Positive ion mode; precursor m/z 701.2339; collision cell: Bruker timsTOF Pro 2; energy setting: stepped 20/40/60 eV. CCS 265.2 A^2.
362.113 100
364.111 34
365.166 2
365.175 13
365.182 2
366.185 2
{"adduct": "[2M+Na]+", "formula": "C17H22ClNO4"}
